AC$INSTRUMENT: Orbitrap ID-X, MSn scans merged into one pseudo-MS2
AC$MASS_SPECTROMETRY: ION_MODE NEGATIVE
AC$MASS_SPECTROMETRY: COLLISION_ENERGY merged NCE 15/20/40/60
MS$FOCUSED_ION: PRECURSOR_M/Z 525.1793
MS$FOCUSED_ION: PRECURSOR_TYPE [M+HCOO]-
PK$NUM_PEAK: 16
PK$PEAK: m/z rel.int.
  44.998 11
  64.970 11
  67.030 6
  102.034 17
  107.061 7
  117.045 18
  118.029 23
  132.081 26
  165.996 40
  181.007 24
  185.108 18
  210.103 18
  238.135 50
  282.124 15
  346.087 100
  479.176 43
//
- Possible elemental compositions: C20H28F4N4O3S (-1.5 ppm), C17H29F5N4O4S (-3.9 ppm), C25H28N4O4S (-4.2 ppm); 151 CHNOPSFCl formulas within 5 ppm
- Which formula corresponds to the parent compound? C25H28N4O4S
- Assign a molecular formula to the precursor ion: C26H29N4O6S-
- Which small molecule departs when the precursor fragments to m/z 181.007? C19H24N2O4
- State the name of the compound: 1-(4-CYANOBENZENESULFONYL)-N-[1-OXO-1-(1,2,3,4-TETRAHYDROQUINOLIN-1-YL)PROPAN-2-YL]PIPERIDINE-4-CARBOXAMIDE
- Inferred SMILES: CC(NC(=O)C1CCN(S(=O)(=O)c2ccc(C#N)cc2)CC1)C(=O)N1CCCc2ccccc21
